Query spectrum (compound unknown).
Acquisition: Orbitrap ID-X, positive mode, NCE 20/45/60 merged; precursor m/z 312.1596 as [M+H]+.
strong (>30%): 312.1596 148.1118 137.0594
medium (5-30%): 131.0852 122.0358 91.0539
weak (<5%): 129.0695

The [M+H]+ assignment implies a neutral mass of 312.1596 - 1.0073 = 311.1523 Da.
There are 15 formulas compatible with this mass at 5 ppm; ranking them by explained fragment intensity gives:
C19H21NO3 +0.6 ppm, 100%
C16H22FNO4 -3.1 ppm, 100%
C13H22N5O2P +3.9 ppm, 100%
C17H23F2NS +1.3 ppm, 48%
C12H21N7OS -1.6 ppm, 48%
Tie-break: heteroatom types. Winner C19H21NO3 (+0.6 ppm, RDBE 10); runner-up C16H22FNO4 needs more element kinds.
Assign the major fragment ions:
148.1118 C10H14N+, loss of C9H8O3
137.0594 C8H9O2+, loss of C11H13NO
131.0852 C10H11+, loss of C9H11NO3
122.0358 C7H6O2+, loss of C12H16NO
91.0539 C7H7+, loss of C12H15NO3; benzyl/tropylium
Which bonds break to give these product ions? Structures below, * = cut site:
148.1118 *N1CCC(c2ccccc2)C1
137.0594 *Cc1ccc(O)c(OC)c1
131.0852 *CCC(C*)c1ccccc1
122.0358 *c1ccc(O)c(OC)c1
Assigned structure COc1cc(CC(=O)N2CCC(c3ccccc3)C2)ccc1O; molecular formula C19H21NO3.
